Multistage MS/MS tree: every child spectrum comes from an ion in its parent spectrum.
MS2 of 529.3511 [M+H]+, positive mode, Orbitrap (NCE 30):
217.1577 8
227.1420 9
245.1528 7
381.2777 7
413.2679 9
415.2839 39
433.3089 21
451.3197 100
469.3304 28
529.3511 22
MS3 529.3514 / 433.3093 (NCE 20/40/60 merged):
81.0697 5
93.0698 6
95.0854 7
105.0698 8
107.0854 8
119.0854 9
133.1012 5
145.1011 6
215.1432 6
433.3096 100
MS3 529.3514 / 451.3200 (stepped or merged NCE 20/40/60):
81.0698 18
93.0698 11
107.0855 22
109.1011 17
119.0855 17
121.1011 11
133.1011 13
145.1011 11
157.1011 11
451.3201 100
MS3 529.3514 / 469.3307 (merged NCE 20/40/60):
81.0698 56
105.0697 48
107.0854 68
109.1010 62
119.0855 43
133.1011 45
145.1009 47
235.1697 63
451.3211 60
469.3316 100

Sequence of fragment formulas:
C32H49O6+, minus C2H8O4 gives C30H41O2+
C32H49O6+, minus C2H6O3 gives C30H43O3+
C32H49O6+, minus C2H4O2 gives C30H45O4+
{"formula": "C32H48O6", "smiles": "CC(=O)OC(CC(C)C1=C2CC(O)C3C4(C)CCC(=O)C(C)(C)C4CCC3(C)C2(C)CC1=O)C1OC1(C)C", "name": "Alisol C monoacetate", "main_genus": "Alisma"}
